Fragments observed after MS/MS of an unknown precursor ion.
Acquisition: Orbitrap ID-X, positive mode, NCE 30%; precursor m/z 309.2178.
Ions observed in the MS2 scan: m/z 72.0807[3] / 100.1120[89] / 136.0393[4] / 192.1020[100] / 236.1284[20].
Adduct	[M+H]+
Neutral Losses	C4H11N (diethylamine) to 236.1284
Formula	C17H28N2O3
Smiles	CCCCOc1cc(C(=O)OCCN(CC)CC)ccc1N
Name	Oxybuprocaine
